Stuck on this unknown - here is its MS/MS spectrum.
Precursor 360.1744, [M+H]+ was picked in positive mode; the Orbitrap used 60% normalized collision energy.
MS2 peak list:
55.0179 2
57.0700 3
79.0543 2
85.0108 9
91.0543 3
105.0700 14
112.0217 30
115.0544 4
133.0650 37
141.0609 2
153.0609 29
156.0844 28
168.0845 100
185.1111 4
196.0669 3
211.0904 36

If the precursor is [M+H]+, then M = 360.1744 - 1.0073 = 359.1671 Da.
Accurate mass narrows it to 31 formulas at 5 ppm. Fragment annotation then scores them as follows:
C19H25N3O2S +1.0 ppm, 100%
C11H21N9O5 +1.6 ppm, 87%
C16H26FN3O3S -2.1 ppm, 100%
Candidate C19H25N3O2S preferred (+1.0 ppm, RDBE 9); candidates such as C16H26FN3O3S achieve the same coverage only with more heteroatom kinds.
Annotated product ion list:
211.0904 C10H15N2OS+, loss of C9H11NO
168.0845 C9H14NS+, loss of C10H12N2O2
153.0609 C8H11NS+, loss of C11H15N2O2
133.0650 C9H9O+, loss of C10H17N3OS
112.0217 C5H6NS+, loss of C14H20N2O2
Which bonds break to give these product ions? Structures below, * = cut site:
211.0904 *C(=O)NCCc1csc(C(C)(C)C)n1
168.0845 *CCc1csc(C(C)(C)C)n1
153.0609 *Cc1csc(C(C)(C)C)n1
133.0650 *C1c2ccccc2CC1O
This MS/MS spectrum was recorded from CC(C)(C)c1nc(CCNC(=O)NC2c3ccccc3CC2O)cs1, which has the formula C19H25N3O2S.
